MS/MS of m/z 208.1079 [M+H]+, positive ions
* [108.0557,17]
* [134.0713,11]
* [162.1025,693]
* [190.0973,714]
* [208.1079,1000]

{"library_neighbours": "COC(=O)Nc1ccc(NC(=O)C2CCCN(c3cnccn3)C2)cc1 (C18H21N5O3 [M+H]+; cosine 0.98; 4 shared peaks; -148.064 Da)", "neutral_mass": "207.1008", "formula": "C10H13N3O2", "fragments": "190.0973 C10H12N3O+; 162.1025 C9H12N3+", "neutral_losses": "H2O (water) to 190.0973; CH2O2 (formic acid (or H2O + CO)) to 162.1025", "rdbe": "6", "smiles": "O=C(O)C1CCCN(c2ncccn2)C1", "instrument": "Orbitrap ID-X", "collision_energy": "NCE 20%"}
